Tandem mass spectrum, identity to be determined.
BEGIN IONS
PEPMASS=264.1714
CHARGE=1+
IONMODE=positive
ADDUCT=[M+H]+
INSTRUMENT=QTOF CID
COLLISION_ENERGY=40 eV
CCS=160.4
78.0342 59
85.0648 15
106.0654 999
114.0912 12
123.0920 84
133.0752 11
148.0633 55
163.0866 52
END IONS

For [M+H]+ the neutral molecule weighs 264.1714 - 1.0073 = 263.1641.
Even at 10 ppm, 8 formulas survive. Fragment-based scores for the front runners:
C7H21N9S +0.2 ppm, 7%
C14H21N3O2 +2.8 ppm, 99%
C9H22ClN7 +6.1 ppm, 4%
C7H18FN9O +8.7 ppm, 17%
Consensus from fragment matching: C14H21N3O2 (+2.8 ppm error, RDBE 6).
Reading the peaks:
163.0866 C9H11N2O+, loss of C5H11NO
148.0633 C8H8N2O+, loss of C6H14NO
123.0920 C7H11N2+, loss of C7H11NO2
106.0654 C7H8N+, loss of C7H14N2O2
78.0342 C5H4N+, loss of C9H18N2O2
It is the C14H21N3O2 compound drawn as c1cccc(C(C)NC(=O)CNC(=O)C(C)(C)C)n1.
